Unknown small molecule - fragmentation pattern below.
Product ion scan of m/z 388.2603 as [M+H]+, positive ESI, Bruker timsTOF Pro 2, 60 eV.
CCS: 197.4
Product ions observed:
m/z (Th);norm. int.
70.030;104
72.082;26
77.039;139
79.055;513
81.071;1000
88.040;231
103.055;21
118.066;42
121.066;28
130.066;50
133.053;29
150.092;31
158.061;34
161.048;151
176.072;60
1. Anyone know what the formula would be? C22H33N3O3
2. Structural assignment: COc1ccccc1C(CNC(=O)N1CCOCC1C1CCC1)N1CCCC1
